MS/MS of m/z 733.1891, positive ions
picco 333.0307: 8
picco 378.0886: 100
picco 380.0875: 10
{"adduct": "[2M+Na]+", "formula": "C18H17N3O3S", "fragments": "333.0307 C16H10N2NaO3S+", "smiles": "Cc1oc(-c2cccs2)nc1C(=O)Nc1ccccc1C(=O)N(C)C", "name": "N-[2-(dimethylcarbamoyl)phenyl]-5-methyl-2-(thiophen-2-yl)-1,3-oxazole-4-carboxamide", "instrument": "Bruker timsTOF Pro 2", "collision_energy": "stepped 20/40/60 eV", "ccs": "275.0"}
